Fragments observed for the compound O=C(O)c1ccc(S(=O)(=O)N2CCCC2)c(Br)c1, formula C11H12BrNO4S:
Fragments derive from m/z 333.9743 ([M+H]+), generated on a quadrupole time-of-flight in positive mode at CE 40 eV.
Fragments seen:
70.0656 100 | 71.0730 16 | 92.0264 30 | 142.9499 27 | 142.9650 4 | 162.0565 8 | 198.9393 60 | 264.8993 6 | 333.9762 4
